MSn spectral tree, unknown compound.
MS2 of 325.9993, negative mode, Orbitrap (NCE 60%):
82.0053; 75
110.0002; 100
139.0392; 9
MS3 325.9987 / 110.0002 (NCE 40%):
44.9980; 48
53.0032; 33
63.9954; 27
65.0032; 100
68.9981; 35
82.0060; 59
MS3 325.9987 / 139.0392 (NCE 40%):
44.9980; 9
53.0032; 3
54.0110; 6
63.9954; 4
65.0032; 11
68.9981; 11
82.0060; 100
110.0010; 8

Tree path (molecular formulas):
C14H10Cl2NO4-, minus C9H8Cl2NO gives C5H2O3-
C14H10Cl2NO4-, minus C7H3Cl2NO gives C7H7O3-
1. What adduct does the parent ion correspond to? [M-H]-
2. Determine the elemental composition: C14H11Cl2NO4
3. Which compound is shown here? N-(3,4-dichlorophenyl)-5-ethoxy-4-oxo-4H-pyran-2-carboxamide
4. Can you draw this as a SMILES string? CCOc1coc(C(=O)Nc2ccc(Cl)c(Cl)c2)cc1=O
